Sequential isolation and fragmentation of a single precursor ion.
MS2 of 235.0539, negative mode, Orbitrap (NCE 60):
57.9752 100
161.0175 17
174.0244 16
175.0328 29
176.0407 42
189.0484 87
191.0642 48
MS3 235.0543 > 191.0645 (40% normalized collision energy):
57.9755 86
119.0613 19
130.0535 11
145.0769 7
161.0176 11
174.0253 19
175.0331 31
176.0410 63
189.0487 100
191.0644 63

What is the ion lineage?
C11H11N2O2S- -(CO2)-> C10H11N2S-
Which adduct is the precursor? [M-H]-
What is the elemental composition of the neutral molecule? C11H12N2O2S
Top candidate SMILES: O=C(O)c1sc2nc(CC)nc(C)c2c1C
Compound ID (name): 2-ethyl-4,5-dimethylthieno[2,3-d]pyrimidine-6-carboxylic acid
